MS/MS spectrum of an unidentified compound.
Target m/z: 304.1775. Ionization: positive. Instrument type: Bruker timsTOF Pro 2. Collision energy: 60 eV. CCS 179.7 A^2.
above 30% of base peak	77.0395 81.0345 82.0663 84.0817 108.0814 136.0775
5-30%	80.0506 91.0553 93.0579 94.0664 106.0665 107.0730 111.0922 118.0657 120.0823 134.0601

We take [M+H]+, so the intact neutral weighs 304.1775 - 1.0073 = 303.1702 Da.
Q: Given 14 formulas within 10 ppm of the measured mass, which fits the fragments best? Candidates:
C12H22FN5O3 -1.5 ppm, 94%
C15H21N5O2 +2.3 ppm, 100%
C13H26N3O3P -3.1 ppm, 94%
C12H25N5O2S -8.8 ppm, 94%
Looks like C15H21N5O2 is the answer: fragments fit, +2.3 ppm, RDBE 8.
MS2 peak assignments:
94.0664 C6H8N+, loss of C9H14N4O2
93.0579 C6H7N+, loss of C9H15N4O2
84.0817 C5H10N+, loss of C10H12N4O2; tetrahydropyridinium (piperidine type)
82.0663 C5H8N+, loss of C10H14N4O2
81.0345 C5H5O+, loss of C10H17N5O
80.0506 C5H6N+, loss of C10H16N4O2
Fragment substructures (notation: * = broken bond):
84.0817 *C1CCNCC1
82.0663 *C1CCNCC1
81.0345 *Cc1ccco1
Confirmed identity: N-[(furan-2-yl)methyl]-N,5-dimethyl-1-(piperidin-4-yl)-1H-1,2,3-triazole-4-carboxamide, C15H21N5O2, Cc1c(C(=O)N(C)Cc2ccco2)nnn1C1CCNCC1
